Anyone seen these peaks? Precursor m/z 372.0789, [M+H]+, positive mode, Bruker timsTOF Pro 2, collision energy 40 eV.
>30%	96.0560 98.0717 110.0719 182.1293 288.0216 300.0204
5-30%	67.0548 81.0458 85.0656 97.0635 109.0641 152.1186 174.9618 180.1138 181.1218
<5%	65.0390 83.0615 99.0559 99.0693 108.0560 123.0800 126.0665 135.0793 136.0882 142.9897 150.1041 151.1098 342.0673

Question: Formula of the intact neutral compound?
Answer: C15H18ClN3O4S
Question: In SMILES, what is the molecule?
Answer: Cc1c(NS(=O)(=O)c2cccc(Cl)c2O)cnn1C1CCOCC1
